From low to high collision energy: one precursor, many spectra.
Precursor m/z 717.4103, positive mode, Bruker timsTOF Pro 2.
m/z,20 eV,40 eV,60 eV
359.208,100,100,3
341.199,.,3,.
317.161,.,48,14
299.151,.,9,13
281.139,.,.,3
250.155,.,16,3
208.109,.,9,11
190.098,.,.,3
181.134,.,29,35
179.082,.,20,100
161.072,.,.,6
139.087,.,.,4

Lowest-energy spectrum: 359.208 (C19H27N4O3+) on top. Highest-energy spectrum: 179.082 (C9H11N2O2+) on top.
- Ionization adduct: [2M+H]+
- Fragment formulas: 359.208 C19H27N4O3+; 317.161 C16H21N4O3+; 299.151 C16H19N4O2+; 250.155 C13H20N3O2+; 208.109 C10H14N3O2+; 181.134 C10H17N2O+; 179.082 C9H11N2O2+
- Elemental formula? C19H26N4O3
- Top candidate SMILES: CC1Cc2c(C(=O)N(Cc3cc(C4CC4)on3)C(C)C)n[nH]c2C(C)O1
